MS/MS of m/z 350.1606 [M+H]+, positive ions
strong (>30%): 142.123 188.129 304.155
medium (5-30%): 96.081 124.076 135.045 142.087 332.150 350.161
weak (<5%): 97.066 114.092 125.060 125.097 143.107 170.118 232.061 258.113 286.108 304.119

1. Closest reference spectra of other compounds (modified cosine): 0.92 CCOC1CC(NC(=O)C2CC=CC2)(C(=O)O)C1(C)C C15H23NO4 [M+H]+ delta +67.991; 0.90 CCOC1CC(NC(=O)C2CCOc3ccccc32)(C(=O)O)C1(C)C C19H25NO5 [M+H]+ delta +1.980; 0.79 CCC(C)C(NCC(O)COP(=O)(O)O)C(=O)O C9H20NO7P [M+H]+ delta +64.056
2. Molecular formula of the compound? C18H23NO6
3. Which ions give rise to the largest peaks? 332.150 C18H22NO5+, 304.155 C17H22NO4+, 188.129 C9H18NO3+, 142.123 C8H16NO+, 135.045 C8H7O2+
4. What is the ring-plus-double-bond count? 8
5. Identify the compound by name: 1-[2-(1,3-dioxaindan-5-yl)acetamido]-3-ethoxy-2,2-dimethylcyclobutane-1-carboxylic acid
6. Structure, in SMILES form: c12cc(CC(=O)NC3(C(=O)O)CC(OCC)C3(C)C)ccc1OCO2
7. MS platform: Bruker timsTOF Pro 2
8. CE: 20 eV
9. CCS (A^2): 178.2
